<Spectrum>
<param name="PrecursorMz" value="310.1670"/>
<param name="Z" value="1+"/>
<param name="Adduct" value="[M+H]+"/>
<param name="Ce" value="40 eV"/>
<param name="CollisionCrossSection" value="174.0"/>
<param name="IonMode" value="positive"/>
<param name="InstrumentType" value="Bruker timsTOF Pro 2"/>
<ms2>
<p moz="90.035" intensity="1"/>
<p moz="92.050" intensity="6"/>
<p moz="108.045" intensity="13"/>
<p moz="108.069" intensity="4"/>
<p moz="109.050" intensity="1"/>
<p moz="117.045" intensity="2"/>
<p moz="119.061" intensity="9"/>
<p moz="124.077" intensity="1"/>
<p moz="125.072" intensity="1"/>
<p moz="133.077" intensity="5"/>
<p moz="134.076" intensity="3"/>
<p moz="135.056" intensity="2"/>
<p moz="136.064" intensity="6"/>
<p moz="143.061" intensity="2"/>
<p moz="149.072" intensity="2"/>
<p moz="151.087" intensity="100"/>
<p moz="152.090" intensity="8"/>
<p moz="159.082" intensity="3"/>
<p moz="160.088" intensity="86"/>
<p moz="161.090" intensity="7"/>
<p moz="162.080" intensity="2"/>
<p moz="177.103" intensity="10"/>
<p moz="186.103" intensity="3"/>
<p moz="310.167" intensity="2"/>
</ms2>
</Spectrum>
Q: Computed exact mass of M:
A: 309.1590
Q: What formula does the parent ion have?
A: C17H20N5O+
Q: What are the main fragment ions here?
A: 177.103 C10H13N2O+, 160.088 C9H10N3+, 151.087 C8H11N2O+, 133.077 C8H9N2+, 119.061 C7H7N2+, 108.069 C6H8N2+, 108.045 C6H6NO+, 92.050 C6H6N+
Q: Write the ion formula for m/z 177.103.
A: C10H13N2O+
Q: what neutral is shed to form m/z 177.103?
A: C7H7N3
Q: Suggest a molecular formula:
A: C17H19N5O
Q: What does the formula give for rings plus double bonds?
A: 11
Q: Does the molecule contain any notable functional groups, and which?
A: methoxy; nitrile; pyridine; piperazine
Q: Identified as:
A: 2-[4-(4-methoxypyridin-2-yl)piperazin-1-yl]-6-methylpyridine-3-carbonitrile
Q: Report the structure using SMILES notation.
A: COc1ccnc(N2CCN(c3nc(C)ccc3C#N)CC2)c1
